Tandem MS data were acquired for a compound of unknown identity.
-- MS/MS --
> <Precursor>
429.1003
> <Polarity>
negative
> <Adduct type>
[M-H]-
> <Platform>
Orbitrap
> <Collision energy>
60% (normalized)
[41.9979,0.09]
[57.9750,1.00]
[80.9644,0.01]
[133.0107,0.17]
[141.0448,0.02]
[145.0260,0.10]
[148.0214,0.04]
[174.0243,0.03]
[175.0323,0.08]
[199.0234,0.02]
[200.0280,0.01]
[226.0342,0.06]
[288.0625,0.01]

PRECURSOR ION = C21H16F3N4OS-
DIAGNOSTIC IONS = 41.9979 = cyanate
FORMULA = C21H17F3N4OS
SMILES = CCc1nn2c(CNC(=O)c3ccc(C(F)(F)F)cc3)c(-c3ccccc3)nc2s1
NAME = N-({2-ETHYL-6-PHENYLIMIDAZO[2,1-B][1,3,4]THIADIAZOL-5-YL}METHYL)-4-(TRIFLUOROMETHYL)BENZAMIDE
